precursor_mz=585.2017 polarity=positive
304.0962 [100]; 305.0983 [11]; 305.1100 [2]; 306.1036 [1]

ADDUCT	[2M+Na]+
NEUTRAL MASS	281.1063
FORMULA	C14H16FNO4
INSTRUMENT	Bruker timsTOF Pro 2
COLLISION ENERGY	20 eV
CCS	226.2
